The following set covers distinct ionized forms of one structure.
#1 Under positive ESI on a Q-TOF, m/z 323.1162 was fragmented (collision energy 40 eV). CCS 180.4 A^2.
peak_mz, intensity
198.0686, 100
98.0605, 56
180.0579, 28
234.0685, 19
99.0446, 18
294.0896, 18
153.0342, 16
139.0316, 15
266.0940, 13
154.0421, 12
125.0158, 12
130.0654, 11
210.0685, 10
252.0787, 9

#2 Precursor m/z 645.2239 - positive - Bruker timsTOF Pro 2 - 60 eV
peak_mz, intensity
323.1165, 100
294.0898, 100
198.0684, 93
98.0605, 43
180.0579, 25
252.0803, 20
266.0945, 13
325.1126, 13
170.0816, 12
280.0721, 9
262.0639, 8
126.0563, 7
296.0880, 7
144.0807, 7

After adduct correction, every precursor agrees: 322.1089 from 323.1162 as [M+H]+, 322.1083 from 645.2239 as [2M+H]+.
{"formula": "C16H19ClN2O3", "fragments": "from the [2M+H]+ precursor, 323.1165 C16H20ClN2O3+; 294.0898 C15H17ClNO3+; 198.0684 C10H13ClNO+; 180.0579 C10H11ClN+; 98.0605 C5H8NO+", "smiles": "O=C1CCC(C(=O)N2CCOC(c3ccc(Cl)cc3)C2)CN1"}
